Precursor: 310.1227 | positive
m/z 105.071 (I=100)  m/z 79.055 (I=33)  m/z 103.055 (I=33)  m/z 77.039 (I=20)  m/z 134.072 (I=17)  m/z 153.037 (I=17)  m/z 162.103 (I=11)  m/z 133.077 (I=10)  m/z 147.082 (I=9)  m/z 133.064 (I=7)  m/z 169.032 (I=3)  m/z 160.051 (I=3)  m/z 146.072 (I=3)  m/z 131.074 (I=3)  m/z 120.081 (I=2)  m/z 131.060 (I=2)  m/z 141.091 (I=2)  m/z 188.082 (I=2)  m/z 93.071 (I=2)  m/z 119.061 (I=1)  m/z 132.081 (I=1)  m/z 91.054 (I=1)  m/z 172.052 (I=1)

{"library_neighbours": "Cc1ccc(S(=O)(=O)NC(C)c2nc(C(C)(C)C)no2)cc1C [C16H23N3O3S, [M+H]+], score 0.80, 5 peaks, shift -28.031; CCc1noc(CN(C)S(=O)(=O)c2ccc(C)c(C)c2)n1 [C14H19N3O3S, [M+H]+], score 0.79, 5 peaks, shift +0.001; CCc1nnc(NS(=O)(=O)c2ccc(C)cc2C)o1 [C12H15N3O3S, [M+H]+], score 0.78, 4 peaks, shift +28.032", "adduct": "[M+H]+", "formula": "C14H19N3O3S", "precursor_ion": "C14H20N3O3S+", "fragments": "153.037 C8H9OS+; 105.071 C8H9+; 103.055 C8H7+; 79.055 C6H7+; 77.039 C6H5+", "smiles": "CCc1ccc(S(=O)(=O)Nc2noc(C(C)(C)C)n2)cc1", "name": "N-(5-tert-butyl-1,2,4-oxadiazol-3-yl)-4-ethylbenzene-1-sulfonamide", "instrument": "Bruker timsTOF Pro 2", "collision_energy": "40 eV", "ccs": "173.7"}
